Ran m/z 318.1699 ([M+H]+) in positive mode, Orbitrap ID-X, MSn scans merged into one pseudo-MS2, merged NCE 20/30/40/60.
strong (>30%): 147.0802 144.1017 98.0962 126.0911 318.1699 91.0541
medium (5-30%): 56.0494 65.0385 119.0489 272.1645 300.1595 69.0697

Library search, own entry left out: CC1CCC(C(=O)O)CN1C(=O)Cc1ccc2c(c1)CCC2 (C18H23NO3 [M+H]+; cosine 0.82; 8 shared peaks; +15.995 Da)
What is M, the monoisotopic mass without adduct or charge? 317.1627
Deduce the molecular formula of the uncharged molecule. C18H23NO4
Which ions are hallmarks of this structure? 91.0541 = benzyl/tropylium
Which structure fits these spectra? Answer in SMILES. CC1CC(C(=O)O)CN(C(=O)Cc2ccc3c(c2)CCCO3)C1
